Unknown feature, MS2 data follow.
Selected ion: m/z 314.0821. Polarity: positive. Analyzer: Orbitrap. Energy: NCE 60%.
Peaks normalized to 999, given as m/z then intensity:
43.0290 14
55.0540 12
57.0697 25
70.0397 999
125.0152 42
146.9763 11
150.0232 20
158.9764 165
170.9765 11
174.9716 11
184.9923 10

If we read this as [M+H]+, the neutral should be 314.0821 - 1.0073 = 313.0748 Da.
Elemental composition C14H17Cl2N3O (-0.1 ppm, RDBE 7), picked from 31 formulas within 5 ppm.
Candidate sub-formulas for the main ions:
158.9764 C7H5Cl2+, loss of C7H13N3O
125.0152 C7H6Cl+, loss of C7H12ClN3O; chlorobenzyl
70.0397 C2H4N3+, loss of C12H14Cl2O
Each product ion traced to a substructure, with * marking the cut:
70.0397 *n1cncn1
Taken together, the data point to Hexaconazole (C14H17Cl2N3O; c1cc(Cl)cc(Cl)c1C(O)(CCCC)Cn1cncn1).
Positional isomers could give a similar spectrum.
